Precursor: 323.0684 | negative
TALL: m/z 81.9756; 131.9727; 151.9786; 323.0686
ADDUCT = [M-H]-
NEUTRAL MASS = 324.0755
CANDIDATE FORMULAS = C12H15F3N2O3S (+0.4 ppm), C14H16ClF3O3 (+5.2 ppm), C9H16N4O7S (+5.3 ppm); 85 CHNOPSFCl formulas within 10 ppm
FORMULA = C12H15F3N2O3S
FRAGMENTS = 151.9786 C4HF3NS-, 131.9727 C4F2NS-, 81.9756 C3NS-
SMILES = FC(F)(F)c1csc(C(CC)NC(=O)C2COCCO2)n1
INSTRUMENT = Bruker timsTOF Pro 2
COLLISION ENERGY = 20/40/60 eV combined
CCS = 169.3
